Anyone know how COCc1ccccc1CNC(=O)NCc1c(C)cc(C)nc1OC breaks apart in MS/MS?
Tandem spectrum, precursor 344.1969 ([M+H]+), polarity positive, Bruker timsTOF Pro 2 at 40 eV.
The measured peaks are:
```
  93.070: 9
  105.070: 28
  120.081: 91
  122.097: 14
  138.092: 26
  150.092: 100
```
